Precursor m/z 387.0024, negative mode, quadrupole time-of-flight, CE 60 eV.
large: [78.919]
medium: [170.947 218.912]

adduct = [M-H]-
formula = C14H17BrN2O4S
fragments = 218.912 C6H4BrO2S-, 170.947 C6H4BrO-, 78.919 Br-
diagnostic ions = 78.919 = bromide
smiles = O=C(O)c1ccc(S(=O)(=O)N2CCN(C3CC3)CC2)c(Br)c1
name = 3-bromo-4-[(4-cyclopropylpiperazin-1-yl)sulfonyl]benzoic acid
